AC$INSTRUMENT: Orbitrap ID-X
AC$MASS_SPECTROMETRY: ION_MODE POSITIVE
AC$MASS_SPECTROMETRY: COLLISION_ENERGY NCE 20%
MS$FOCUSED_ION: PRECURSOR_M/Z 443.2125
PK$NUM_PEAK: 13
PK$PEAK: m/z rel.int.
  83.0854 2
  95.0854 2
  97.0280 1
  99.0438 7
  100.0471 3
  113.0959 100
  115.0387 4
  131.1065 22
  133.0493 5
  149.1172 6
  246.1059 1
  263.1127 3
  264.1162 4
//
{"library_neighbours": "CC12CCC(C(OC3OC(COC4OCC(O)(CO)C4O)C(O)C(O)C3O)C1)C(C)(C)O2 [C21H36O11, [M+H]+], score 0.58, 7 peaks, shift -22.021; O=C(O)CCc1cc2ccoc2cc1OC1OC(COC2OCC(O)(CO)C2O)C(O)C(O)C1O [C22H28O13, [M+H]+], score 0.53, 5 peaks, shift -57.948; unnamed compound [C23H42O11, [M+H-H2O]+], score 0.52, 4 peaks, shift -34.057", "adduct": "[M+H]+", "candidate_formulas": "C18H34O12 (+0.4 ppm), C18H33F2N2O6P (+1.8 ppm), C15H32ClFN8O2S (+2.4 ppm); 74 CHNOPSFCl formulas within 5 ppm", "formula": "C18H34O12", "precursor_ion": "C18H35O12+", "fragments": "149.1172 C7H17O3+; 133.0493 C5H9O4+; 131.1065 C7H15O2+; 113.0959 C7H13O+; 99.0438 C5H7O2+", "class": "Fatty Acyls / Fatty acyl glycosides", "smiles": "CC(C)C(O)(CO)CCOC1OC(COC2OCC(O)(CO)C2O)C(O)C(O)C1O"}
